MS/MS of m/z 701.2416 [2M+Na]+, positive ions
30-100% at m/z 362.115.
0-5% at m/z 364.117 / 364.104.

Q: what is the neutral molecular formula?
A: C15H21N3O4S
Q: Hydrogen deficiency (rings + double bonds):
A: 7
Q: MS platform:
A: Bruker timsTOF Pro 2
Q: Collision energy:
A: 20 eV
Q: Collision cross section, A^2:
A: 242.8
